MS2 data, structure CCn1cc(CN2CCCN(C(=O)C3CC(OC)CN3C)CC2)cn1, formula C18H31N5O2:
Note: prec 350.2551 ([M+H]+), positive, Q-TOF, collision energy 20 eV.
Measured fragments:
350.256 100 C18H32N5O2+
114.092 47 C6H12NO+
240.172 42 C12H22N3O2+
109.077 18 C6H9N2+
82.067 4 C5H8N+
Collision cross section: 182.6
